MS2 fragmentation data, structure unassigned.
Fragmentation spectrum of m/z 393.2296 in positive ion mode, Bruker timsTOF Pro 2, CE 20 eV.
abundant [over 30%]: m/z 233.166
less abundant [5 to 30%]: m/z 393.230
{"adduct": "[M+H]+", "formula": "C23H28N4O2", "smiles": "Cc1ccc(-c2noc(C(C)N3CCN(Cc4ccc(CO)cc4)CC3)n2)cc1", "name": "{4-[(4-{1-[3-(4-methylphenyl)-1,2,4-oxadiazol-5-yl]ethyl}piperazin-1-yl)methyl]phenyl}methanol"}
